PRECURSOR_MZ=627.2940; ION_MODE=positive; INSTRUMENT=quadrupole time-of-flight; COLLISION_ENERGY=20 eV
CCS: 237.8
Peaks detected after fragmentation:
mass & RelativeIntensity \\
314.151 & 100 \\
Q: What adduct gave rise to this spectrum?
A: [2M+H]+
Q: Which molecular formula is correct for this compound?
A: C17H19N3O3
Q: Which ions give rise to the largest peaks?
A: 314.151 C17H20N3O3+
